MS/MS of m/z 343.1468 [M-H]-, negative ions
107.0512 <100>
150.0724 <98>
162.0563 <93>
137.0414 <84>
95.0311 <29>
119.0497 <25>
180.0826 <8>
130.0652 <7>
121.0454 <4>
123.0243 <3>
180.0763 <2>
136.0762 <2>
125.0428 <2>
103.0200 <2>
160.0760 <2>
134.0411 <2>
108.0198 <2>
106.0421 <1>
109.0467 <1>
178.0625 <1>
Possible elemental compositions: C19H21FN2O3 (+1.3 ppm), C14H21F5N2O2 (+5.1 ppm), C13H23F3N2O5 (-5.3 ppm), C17H21ClN6 (+7.1 ppm), C17H29O3PS (-10.0 ppm); 63 CHNOPSFCl formulas within 10 ppm
Composition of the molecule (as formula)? C19H21FN2O3
Fragment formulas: 180.0826 C10H11FNO-; 162.0563 C9H8NO2-; 150.0724 C9H9FN-; 137.0414 C8H6FO-; 130.0652 C9H8N-; 121.0454 C8H6F-; 119.0497 C8H7O-; 95.0311 C6H4F-
Please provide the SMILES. O=C(NCCc1cccc(O)c1)N1CCOC(c2cccc(F)c2)C1
Instrument: Bruker timsTOF Pro 2
CE: 40 eV
CCS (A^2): 178.7
